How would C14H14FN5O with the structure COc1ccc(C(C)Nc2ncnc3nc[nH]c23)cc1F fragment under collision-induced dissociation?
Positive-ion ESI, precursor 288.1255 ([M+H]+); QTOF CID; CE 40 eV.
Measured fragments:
77.0386|0.036 "C6H5+"; 103.0547|0.172 "C8H7+"; 105.0698|0.039 "C8H9+"; 109.0451|0.042 "C7H6F+"; 118.0415|0.033; 119.0355|0.144 "C5H3N4+"; 121.0452|0.072 "C8H6F+"; 123.0609|0.055 "C8H8F+"; 133.0651|0.032 "C9H9O+"; 136.0622|0.633 "C5H6N5+"; 138.0482|0.337; 153.0714|1.000 "C9H10FO+"
CCS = 163.6
